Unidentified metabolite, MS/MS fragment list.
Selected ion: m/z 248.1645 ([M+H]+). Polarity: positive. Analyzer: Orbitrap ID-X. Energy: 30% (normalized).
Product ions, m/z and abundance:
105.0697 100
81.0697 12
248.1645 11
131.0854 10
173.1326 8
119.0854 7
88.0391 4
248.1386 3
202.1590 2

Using [M+H]+, the arithmetic 248.1645 - 1.0073 gives 247.1572 Da for M.
Tolerance 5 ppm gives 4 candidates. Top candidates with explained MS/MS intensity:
C15H21NO2 0.0 ppm, 100%
C8H21N7S -2.8 ppm, 9%
C10H22ClN5 +3.4 ppm, 9%
C12H22FNO3 -4.6 ppm, 11%
C12H22FNO3 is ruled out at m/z 173.1326, a fragment that C15H21NO2 explains as C13H17+.
The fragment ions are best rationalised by C15H21NO2 (delta 0.0 ppm, RDBE 6).
Explained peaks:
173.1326 C13H17+, loss of glycine (C2H5NO2)
131.0854 C10H11+, loss of C5H11NO2
119.0854 C9H11+, loss of C6H11NO2
105.0697 C8H9+, loss of C7H13NO2
88.0391 C3H6NO2+, loss of C12H16
81.0697 C6H9+, loss of C9H13NO2
Bond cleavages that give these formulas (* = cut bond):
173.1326 *CCCC(C)C(*)c1ccc(C)cc1
131.0854 *C(C)C(*)c1ccc(C)cc1
105.0697 *C(*)c1ccc(C)cc1
88.0391 *CN(*)CC(=O)O
Hence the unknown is c1cc(C)ccc1C1C(C)CCCN1CC(=O)O, corresponding to C15H21NO2.
